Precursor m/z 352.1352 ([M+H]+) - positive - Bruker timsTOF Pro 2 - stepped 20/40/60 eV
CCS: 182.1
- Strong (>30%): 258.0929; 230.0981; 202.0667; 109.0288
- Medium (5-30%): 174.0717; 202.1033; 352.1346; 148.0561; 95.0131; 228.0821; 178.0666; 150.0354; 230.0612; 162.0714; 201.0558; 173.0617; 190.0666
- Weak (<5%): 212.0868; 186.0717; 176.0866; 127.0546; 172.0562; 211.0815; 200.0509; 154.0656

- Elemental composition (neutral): C21H18FNO3
- Top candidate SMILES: c1cc(COc2ccccc2)c(C(=O)N2CCCc3ccc(F)cc32)o1
- Title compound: 7-fluoro-1-[3-(phenoxymethyl)furan-2-carbonyl]-1,2,3,4-tetrahydroquinoline
